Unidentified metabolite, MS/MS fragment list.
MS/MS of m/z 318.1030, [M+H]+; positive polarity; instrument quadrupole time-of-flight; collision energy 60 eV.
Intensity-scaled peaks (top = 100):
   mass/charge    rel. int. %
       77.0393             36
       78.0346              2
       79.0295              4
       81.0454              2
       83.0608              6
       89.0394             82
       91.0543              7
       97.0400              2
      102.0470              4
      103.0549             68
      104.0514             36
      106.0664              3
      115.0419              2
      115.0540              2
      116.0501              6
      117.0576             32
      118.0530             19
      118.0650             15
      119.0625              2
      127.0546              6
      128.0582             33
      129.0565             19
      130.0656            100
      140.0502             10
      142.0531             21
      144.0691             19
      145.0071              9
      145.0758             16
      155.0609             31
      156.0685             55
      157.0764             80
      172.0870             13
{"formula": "C14H15N5O2S", "groups": "sulfonamide, benzene ring, pyrazole", "smiles": "Cc1[nH]ncc1S(=O)(=O)NCc1cccc(-n2cccn2)c1", "name": "5-methyl-N-{[3-(1H-pyrazol-1-yl)phenyl]methyl}-1H-pyrazole-4-sulfonamide"}
